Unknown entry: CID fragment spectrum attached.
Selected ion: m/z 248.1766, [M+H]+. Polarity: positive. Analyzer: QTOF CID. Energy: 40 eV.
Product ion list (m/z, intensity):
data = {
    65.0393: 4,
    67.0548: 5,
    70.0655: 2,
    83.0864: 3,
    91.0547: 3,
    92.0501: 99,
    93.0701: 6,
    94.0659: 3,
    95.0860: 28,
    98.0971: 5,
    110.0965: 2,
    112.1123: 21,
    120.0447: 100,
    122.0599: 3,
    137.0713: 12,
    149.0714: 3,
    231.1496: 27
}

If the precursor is [M+H]+, then M = 248.1766 - 1.0073 = 247.1693 Da.
We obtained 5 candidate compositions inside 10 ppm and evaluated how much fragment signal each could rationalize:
C12H26NO2P -3.2 ppm, 18%
C14H21N3O +3.5 ppm, 93%
C7H18FN9 +9.7 ppm, 18%
Top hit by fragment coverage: C14H21N3O [+3.5 ppm, RDBE 6]
Fragment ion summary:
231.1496 C14H19N2O+, loss of ammonia (H3N)
137.0713 C7H9N2O+, loss of C7H13N
120.0447 C7H6NO+, loss of C7H16N2
112.1123 C7H14N+, loss of C7H8N2O
95.0860 C7H11+, loss of C7H11N3O
93.0701 C7H9+, loss of C7H13N3O
92.0501 C6H6N+, loss of C8H16N2O
Identified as Cc1cncc(C(=O)N2CCCC(C)C2CN)c1 (molecular formula C14H21N3O).
